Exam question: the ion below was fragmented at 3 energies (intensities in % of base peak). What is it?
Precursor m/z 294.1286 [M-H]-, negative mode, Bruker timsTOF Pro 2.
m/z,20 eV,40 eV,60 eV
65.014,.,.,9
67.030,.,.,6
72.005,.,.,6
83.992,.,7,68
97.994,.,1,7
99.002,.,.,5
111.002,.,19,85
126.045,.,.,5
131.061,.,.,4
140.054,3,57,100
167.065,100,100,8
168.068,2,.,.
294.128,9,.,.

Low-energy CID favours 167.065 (C8H11N2S-), whereas high-energy CID favours 140.054 (C7H10NS-).
{"fragments": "167.065 C8H11N2S-, 140.054 C7H10NS-, 111.002 C4H3N2S-, 83.992 C3H2NS-", "formula": "C14H21N3O2S", "smiles": "CC1OCCC1NC(=O)Nc1nc2c(s1)CCC2(C)C"}
